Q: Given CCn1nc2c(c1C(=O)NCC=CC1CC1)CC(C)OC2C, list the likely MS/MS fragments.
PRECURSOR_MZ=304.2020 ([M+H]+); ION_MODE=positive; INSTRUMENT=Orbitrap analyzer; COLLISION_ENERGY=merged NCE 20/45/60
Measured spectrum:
(53.0386, 0.09) [C4H5+] (79.0541, 0.37) [C6H7+] (81.0698, 0.43) [C6H9+] (135.0552, 0.13) [C7H7N2O+] (135.0916, 0.06) [C8H11N2+] (153.0658, 0.08) (304.2018, 1.00) [C17H26N3O2+]
